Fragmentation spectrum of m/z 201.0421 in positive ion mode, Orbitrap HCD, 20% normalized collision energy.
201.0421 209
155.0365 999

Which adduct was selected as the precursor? [M+H]+. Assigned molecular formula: C8H9ClN2O2. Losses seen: CH2O2 (formic acid (or H2O + CO)) to 155.0365. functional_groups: carboxylic acid, pyridine, aryl chloride. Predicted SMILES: CN(CC(=O)O)c1ccc(Cl)cn1.
